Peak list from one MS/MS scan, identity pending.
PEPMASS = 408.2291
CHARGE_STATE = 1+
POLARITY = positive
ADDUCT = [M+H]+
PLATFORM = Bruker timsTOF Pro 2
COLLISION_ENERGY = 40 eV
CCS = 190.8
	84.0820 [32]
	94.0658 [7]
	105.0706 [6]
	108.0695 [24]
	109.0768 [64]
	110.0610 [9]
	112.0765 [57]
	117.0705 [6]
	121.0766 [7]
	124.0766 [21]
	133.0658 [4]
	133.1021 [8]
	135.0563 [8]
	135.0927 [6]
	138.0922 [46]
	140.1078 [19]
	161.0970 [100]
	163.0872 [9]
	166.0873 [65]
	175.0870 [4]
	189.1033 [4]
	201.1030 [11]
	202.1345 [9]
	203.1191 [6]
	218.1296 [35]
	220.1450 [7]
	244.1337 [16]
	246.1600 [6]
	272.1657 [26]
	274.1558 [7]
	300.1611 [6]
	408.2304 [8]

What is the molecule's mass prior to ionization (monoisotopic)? 407.2209. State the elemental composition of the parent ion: C24H30N3O3+. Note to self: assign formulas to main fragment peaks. 272.1657 C17H22NO2+; 218.1296 C12H16N3O+; 166.0873 C9H12NO2+; 161.0970 C11H13O+; 138.0922 C8H12NO+; 112.0765 C6H10NO+; 109.0768 C6H9N2+; 84.0820 C5H10N+. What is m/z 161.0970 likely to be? C11H13O+. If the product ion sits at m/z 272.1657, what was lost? C7H8N2O. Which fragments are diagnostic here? 84.0820 = tetrahydropyridinium (piperidine type). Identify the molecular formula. C24H29N3O3. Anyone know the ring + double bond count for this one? 12. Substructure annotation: amide, benzene ring, pyridine, piperidine. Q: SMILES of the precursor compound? Cc1ccc(NC(=O)C2CCCN(C(=O)C(C)Oc3ccc4c(c3)CCC4)C2)nc1. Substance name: 1-[2-(2,3-dihydro-1H-inden-5-yloxy)propanoyl]-N-(5-methylpyridin-2-yl)piperidine-3-carboxamide.
